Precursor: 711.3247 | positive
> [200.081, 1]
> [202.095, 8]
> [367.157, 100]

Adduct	[2M+Na]+
Neutral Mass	344.1671
Formula	C18H24N4OS
Groups	amide; pyridine; thiazole
Smiles	CCc1nc2c(s1)C(N(C)C(=O)c1cc(N(C)C)ccn1)CCC2
Instrument	Bruker timsTOF Pro 2
Collision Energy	stepped 20/40/60 eV
Ccs	278.9
